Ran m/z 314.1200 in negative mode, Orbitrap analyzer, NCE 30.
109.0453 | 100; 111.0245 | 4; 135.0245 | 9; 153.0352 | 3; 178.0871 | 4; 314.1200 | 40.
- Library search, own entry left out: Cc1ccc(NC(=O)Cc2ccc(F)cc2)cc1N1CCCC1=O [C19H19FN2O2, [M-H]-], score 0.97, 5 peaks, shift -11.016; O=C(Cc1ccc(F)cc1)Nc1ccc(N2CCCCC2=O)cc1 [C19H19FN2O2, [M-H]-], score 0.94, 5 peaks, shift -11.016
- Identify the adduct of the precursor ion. [M-H]-
- Possible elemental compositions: C18H18FNO3 (+0.6 ppm), C10H22FN3O5S (+2.7 ppm), C10H25N3O4S2 (-4.4 ppm); 23 CHNOPSFCl formulas within 5 ppm
- Molecular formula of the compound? C18H18FNO3
- Enter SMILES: O=C(Cc1ccc(F)cc1)Nc1cccc(C2OCCCO2)c1
